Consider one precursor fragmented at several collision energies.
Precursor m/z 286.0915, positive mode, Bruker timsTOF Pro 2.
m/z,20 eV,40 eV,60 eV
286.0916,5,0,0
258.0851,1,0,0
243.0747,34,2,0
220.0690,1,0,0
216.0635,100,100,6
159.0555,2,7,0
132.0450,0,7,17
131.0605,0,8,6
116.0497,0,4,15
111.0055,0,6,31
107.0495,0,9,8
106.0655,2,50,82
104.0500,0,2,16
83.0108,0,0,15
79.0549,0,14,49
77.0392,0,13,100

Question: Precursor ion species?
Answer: [M+H]+
Question: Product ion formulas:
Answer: 216.0635 C10H9F3NO+, 132.0450 C8H6NO+, 116.0497 C8H6N+, 111.0055 C3H2F3O+, 106.0655 C7H8N+, 104.0500 C7H6N+, 83.0108 C2H2F3+
Question: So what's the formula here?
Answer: C11H10F3N5O
Question: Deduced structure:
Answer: O=C(CC(F)(F)F)Nc1cccc(Cc2nn[nH]n2)c1
